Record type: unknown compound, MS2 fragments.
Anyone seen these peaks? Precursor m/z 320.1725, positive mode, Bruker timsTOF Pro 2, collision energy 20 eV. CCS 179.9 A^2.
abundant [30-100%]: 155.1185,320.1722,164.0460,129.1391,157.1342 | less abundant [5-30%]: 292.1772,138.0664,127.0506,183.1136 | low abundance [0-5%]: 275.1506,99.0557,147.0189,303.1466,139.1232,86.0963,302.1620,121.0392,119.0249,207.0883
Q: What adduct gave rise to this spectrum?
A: [M+H]+
Q: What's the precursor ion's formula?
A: C15H22N5O3+
Q: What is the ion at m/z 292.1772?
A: C14H22N5O2+
Q: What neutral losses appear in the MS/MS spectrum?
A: CO (carbon monoxide) to 292.1772
Q: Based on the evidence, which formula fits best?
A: C15H21N5O3
Q: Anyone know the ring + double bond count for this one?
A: 8
Q: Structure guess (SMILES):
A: CC(C)CC1C(=O)NCCN1C(=O)Nc1cccc(C(N)=O)n1
